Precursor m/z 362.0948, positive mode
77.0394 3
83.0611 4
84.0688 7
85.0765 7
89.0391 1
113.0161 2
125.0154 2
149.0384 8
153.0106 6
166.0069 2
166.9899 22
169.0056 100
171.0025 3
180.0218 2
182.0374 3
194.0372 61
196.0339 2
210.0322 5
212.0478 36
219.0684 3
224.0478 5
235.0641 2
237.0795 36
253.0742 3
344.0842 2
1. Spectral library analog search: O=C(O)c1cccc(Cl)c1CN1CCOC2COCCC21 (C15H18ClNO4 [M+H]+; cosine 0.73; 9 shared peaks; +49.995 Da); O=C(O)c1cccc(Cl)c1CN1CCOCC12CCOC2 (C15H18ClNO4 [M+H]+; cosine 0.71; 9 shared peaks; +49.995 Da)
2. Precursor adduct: [M+H]+
3. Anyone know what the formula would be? C14H20ClN3O4S
4. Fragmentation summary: 237.0795 C12H14ClN2O+, 212.0478 C10H11ClNO2+, 194.0372 C10H9ClNO+, 169.0056 C8H6ClO2+, 166.9899 C8H4ClO2+
5. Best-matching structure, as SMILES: CN(C)S(=O)(=O)N1CCN(Cc2c(Cl)cccc2C(=O)O)CC1
6. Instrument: Bruker timsTOF Pro 2
7. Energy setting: 40 eV
8. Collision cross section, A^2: 177.8
